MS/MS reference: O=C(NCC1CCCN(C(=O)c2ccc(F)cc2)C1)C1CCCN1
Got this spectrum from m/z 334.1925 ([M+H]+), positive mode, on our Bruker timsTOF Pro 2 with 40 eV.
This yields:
70.066 19 C4H8N+
95.030 5 C6H4F+
98.097 2 C6H12N+
123.025 100 C7H4FO+
125.108 3 C7H13N2+
166.067 2 C9H9FNO+
220.114 56 C13H15FNO+
237.141 21 C13H18FN2O+
Ion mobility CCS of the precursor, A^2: 176.2
